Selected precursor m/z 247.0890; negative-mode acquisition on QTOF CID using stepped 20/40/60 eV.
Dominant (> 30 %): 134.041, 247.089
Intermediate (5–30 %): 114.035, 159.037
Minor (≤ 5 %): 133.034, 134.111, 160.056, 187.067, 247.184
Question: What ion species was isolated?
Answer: [M-H]-
Question: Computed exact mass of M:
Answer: 248.0961
Question: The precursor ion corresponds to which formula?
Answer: C13H12FN2O2-
Question: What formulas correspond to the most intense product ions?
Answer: 159.037 C9H4FN2-, 134.041 C8H5FN-, 114.035 C8H4N-
Question: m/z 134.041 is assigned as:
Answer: C8H5FN-
Question: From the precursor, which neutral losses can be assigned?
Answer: C4H8O2 (C4H8O2) to 159.037
Question: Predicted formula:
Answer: C13H13FN2O2
Question: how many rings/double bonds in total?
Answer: 8
Question: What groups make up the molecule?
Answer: amide; benzene ring; indole; aryl fluoride
Question: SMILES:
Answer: O=C(NC1CCOC1)c1c[nH]c2cc(F)ccc12
